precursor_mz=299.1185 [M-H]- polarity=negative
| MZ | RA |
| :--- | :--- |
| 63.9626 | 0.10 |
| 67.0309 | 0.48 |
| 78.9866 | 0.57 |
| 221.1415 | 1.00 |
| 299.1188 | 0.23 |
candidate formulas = C12H20N4O3S (+0.5 ppm), C13H13FN8 (+3.5 ppm), C10H17FN8S (-7.7 ppm), C14H18F2N2O3 (-9.2 ppm); 37 CHNOPSFCl formulas within 10 ppm
formula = C12H20N4O3S
precursor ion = C12H19N4O3S-
fragments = 221.1415 C11H17N4O-; 78.9866 CH3O2S-; 67.0309 C3H3N2-; 63.9626 O2S-
smiles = CC(Cn1cccn1)NC(=O)C1CCCN1S(C)(=O)=O
instrument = Bruker timsTOF Pro 2
collision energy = stepped 20/40/60 eV
ccs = 166.1
